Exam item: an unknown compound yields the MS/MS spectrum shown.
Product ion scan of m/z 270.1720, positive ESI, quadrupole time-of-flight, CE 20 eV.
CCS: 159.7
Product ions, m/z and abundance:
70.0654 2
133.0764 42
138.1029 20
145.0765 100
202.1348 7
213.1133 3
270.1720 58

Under [M+H]+, neutral M equals 270.1720 - 1.0073 = 269.1647 Da.
Got 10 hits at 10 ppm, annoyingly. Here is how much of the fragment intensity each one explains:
C12H20FN5O -1.7 ppm, 37%
C15H19N5 +2.5 ppm, 99%
C14H24ClN3 -4.3 ppm, 13%
C7H23N7O2S +4.9 ppm, 3%
C14H23NO4 +7.5 ppm, 1%
Consensus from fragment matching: C15H19N5 (+2.5 ppm error, RDBE 9).
Explained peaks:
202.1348 C12H16N3+, loss of C3H4N2
145.0765 C9H9N2+, loss of C6H11N3
138.1029 C7H12N3+, loss of C8H8N2
133.0764 C8H9N2+, loss of C7H11N3
Fragment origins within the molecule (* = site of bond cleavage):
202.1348 *CC(C)NCc1nc2ccccc2n1C
145.0765 *Cc1nc2ccccc2n1C
138.1029 *CNC(C)Cn1cccn1
133.0764 *c1nc2ccccc2n1C
Identification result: [(1-methyl-1H-1,3-benzodiazol-2-yl)methyl][1-(1H-pyrazol-1-yl)propan-2-yl]amine (C15H19N5) with SMILES CC(Cn1cccn1)NCc1nc2ccccc2n1C.
